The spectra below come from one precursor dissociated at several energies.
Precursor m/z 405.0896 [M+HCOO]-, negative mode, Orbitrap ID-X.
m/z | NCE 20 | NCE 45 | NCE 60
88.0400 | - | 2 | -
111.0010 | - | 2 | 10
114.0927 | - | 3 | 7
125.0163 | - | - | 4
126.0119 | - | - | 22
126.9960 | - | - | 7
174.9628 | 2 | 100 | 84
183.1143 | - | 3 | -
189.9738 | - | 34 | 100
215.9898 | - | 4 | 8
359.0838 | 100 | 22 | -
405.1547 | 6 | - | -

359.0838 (C15H20ClN2O4S-) is most intense at low collision energy but is overtaken by 189.9738 (C6H5ClNO2S-) at high collision energy.
FORMULA	C15H21ClN2O4S
SMILES	CC(NS(=O)(=O)c1ccc(Cl)cc1)C(=O)NCC1(O)CCCC1
